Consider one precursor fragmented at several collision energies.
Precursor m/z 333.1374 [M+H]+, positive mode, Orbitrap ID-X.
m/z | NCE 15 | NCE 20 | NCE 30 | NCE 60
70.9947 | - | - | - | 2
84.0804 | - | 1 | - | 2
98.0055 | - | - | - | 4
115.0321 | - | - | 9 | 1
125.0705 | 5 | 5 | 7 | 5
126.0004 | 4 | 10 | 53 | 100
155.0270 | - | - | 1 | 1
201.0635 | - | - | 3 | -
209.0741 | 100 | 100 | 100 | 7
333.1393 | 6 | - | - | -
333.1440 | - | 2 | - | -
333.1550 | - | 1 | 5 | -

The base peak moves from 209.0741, C10H13N2OS+, at the lowest energy to 126.0004, C5H4NOS+, at the highest.
fragments: 209.0741 C10H13N2OS+; 126.0004 C5H4NOS+
formula: C16H20N4O2S
smiles: n1csc(C(=O)N2CCCC(Oc3nc(C)cc(C)n3)C2)c1C
